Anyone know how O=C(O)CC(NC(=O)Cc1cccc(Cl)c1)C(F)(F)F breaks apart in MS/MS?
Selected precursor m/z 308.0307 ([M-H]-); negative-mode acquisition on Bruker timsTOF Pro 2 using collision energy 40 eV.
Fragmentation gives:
strong (>30%): 156.0276 95.0108 92.0311
medium (5-30%): 204.0216 150.9954 136.0224 125.0168 75.0044
Collision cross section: 164.4
